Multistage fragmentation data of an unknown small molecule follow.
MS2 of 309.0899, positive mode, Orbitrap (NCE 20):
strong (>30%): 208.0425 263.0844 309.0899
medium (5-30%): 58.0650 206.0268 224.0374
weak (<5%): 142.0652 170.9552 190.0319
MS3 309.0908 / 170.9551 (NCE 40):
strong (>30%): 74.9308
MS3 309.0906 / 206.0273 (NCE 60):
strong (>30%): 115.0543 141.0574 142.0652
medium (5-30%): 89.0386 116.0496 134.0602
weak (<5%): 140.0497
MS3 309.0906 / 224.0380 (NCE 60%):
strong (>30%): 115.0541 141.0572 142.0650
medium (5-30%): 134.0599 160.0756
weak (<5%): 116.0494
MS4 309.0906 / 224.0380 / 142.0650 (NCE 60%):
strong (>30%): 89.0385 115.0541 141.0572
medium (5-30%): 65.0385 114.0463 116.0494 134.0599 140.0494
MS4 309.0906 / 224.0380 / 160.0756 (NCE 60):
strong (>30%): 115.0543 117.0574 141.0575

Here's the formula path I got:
C14H17N2O4S+, minus C4H9NO2 gives C10H8NO2S+
{"adduct": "[M+H]+", "formula": "C14H16N2O4S", "smiles": "Cc1cc(S(=O)(=O)N(C)C(C)C(=O)O)c2ncccc2c1"}
